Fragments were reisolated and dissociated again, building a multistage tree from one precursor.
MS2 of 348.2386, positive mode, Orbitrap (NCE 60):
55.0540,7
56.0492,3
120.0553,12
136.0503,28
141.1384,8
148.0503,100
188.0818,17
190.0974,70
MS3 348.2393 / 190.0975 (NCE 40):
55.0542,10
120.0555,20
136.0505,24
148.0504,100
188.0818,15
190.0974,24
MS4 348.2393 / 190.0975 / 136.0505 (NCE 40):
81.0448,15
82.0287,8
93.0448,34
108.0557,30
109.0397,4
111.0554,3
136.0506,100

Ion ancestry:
C18H30N5O2+, minus C8H18N2O gives C10H12N3O+, minus C4H6 gives C6H6N3O+
ADDUCT: [M+H]+
FORMULA: C18H29N5O2
SMILES: CC(C)(O)CN1CCN(C(=O)Nc2cccnc2N2CCCC2)CC1
